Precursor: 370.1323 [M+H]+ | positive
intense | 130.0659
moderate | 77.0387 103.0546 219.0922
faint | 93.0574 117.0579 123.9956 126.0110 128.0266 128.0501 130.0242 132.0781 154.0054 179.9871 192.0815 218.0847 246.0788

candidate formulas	C20H20ClN3O2 (+1.7 ppm), C12H24ClN5O4S (+3.4 ppm), C18H16F5N3 (-3.8 ppm), C14H21F2NO8 (+4.1 ppm); 90 CHNOPSFCl formulas within 10 ppm
formula	C20H20ClN3O2
smiles	CC(C)NC(=O)c1ccc(Cl)c(NC(=O)Cc2c[nH]c3ccccc23)c1
instrument	Bruker timsTOF Pro 2
collision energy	60 eV
ccs	193.2
